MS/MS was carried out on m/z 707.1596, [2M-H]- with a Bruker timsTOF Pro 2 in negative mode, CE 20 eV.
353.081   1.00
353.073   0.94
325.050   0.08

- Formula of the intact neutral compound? C19H15FN2O2S
